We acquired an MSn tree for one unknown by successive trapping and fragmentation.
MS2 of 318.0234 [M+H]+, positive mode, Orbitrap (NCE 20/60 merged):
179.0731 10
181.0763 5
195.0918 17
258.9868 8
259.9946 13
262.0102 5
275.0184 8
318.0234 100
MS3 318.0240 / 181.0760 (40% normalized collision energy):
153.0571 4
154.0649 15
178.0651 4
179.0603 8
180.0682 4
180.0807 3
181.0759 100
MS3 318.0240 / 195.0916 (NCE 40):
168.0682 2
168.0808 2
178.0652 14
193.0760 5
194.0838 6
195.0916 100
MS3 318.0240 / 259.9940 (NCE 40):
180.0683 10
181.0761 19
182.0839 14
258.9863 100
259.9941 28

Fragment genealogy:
C14H13BrN3O+, minus C2H4BrNO gives C12H9N2+
C14H13BrN3O+, minus CH2BrNO gives C13H11N2+
C14H13BrN3O+, minus C2H4NO gives C12H9BrN2+
Question: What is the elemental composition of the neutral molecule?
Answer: C14H12BrN3O
Question: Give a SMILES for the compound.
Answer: C1(=O)NCCc2cc(-c3cc(Br)cnc3N)ccc21
